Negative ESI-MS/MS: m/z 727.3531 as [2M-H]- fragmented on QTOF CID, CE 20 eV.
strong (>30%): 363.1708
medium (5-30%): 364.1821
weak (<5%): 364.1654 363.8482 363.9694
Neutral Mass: 364.1787
Formula: C22H24N2O3
Rdbe: 12
